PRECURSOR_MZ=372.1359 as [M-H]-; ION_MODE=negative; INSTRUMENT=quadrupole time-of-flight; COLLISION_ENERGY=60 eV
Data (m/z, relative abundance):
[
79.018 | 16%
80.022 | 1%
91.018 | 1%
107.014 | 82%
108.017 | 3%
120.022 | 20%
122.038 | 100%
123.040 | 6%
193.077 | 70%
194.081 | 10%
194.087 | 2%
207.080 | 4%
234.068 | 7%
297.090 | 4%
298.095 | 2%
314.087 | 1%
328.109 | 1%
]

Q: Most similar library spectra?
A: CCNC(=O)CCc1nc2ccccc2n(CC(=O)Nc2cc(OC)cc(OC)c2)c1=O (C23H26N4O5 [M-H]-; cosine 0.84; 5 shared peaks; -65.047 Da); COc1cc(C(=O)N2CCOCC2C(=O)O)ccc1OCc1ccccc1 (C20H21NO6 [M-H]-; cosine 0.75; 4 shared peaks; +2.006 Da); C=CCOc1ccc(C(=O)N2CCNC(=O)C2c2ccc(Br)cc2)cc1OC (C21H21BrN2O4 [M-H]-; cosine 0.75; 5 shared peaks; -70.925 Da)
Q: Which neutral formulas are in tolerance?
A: C16H25Cl2N5O (-1.2 ppm), C22H19N3O3 (+1.4 ppm), C10H22F2N7O4P (-1.9 ppm), C14H29ClNO6P (+2.9 ppm); 90 CHNOPSFCl formulas within 10 ppm
Q: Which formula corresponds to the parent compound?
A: C22H19N3O3
Q: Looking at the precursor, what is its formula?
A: C22H18N3O3-
Q: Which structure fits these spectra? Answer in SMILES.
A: COc1ccc(C(=O)Nc2c(-c3ccccc3)nc3ccccn23)cc1OC
